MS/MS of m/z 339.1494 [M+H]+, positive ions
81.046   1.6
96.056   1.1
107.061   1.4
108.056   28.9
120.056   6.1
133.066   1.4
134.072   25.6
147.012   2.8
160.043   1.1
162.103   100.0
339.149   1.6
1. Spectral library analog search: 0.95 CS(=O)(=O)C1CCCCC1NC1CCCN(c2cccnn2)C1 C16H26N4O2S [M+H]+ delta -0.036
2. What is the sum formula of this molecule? C15H22N4O3S
3. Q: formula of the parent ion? C15H23N4O3S+
4. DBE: 7
5. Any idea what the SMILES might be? CN(C(=O)C1(S(C)(=O)=O)CC1)C1CCCN(c2cccnn2)C1
6. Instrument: Bruker timsTOF Pro 2
7. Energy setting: 40 eV
8. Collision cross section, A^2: 172.5
